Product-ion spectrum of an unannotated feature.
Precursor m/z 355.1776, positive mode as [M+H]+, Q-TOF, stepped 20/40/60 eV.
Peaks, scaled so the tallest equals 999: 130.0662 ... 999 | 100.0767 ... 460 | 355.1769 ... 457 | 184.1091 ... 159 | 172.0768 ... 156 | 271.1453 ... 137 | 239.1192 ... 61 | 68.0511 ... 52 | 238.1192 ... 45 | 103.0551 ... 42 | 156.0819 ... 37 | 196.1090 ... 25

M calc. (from [M+H]+): 355.1776 - 1.0073 = 354.1703 Da
The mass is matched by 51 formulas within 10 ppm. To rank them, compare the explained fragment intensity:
C19H22N4O3 +3.2 ppm, 98%
C14H23ClN8O +5.6 ppm, 98%
C13H23N8O2P +6.1 ppm, 98%
Tied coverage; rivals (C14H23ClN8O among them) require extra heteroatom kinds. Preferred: C19H22N4O3, +3.2 ppm, RDBE 11.
The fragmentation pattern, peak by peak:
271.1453 C16H19N2O2+, loss of C3H4N2O
239.1192 C15H15N2O+, loss of C4H8N2O2
238.1192 C11H16N3O3+, loss of C8H7N
184.1091 C8H14N3O2+, loss of C11H9NO
172.0768 C11H10NO+, loss of C8H13N3O2
156.0819 C11H10N+, loss of C8H13N3O3
130.0662 C9H8N+, loss of C10H15N3O3
100.0767 C5H10NO+, loss of C14H13N3O2
68.0511 C4H6N+, loss of C15H17N3O3
Rough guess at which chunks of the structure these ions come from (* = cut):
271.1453 *C1CC(OC)CN1C(=O)CCn1ccc2ccccc21
239.1192 *C1CC(*)N(C(=O)CCn2ccc3ccccc32)C1
238.1192 *CCC(=O)N1CC(OC)CC1c1nnc(C)o1
184.1091 *N1CC(OC)CC1c1nnc(C)o1
Result: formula C19H22N4O3, SMILES COC1CC(c2nnc(C)o2)N(C(=O)CCn2ccc3ccccc32)C1
